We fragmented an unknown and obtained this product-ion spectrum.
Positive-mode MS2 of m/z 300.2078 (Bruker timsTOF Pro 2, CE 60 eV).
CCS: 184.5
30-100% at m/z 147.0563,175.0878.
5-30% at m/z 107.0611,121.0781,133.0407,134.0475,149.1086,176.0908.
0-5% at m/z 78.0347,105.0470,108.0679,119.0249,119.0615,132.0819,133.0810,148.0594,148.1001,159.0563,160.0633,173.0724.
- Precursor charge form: [M+H]+
- MolecularFormula: C18H25N3O
- Groups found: urea; pyridine
- Assigned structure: CC12CCCCC1CN2C(=O)Nc1cnc2c(c1)CCCC2
